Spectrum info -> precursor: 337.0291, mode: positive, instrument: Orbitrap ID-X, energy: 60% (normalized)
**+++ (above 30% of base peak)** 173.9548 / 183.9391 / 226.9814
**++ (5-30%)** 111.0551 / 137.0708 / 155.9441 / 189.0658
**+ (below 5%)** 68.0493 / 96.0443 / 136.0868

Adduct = [M+H]+
Formula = C13H13BrN4O2
Fragments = 226.9814 C8H8BrN2O+; 183.9391 C6H3BrNO+; 155.9441 C5H3BrN+; 137.0708 C7H9N2O+; 111.0551 C5H7N2O+
Smiles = Cc1ccc(=O)n(CCNC(=O)c2cncc(Br)c2)n1
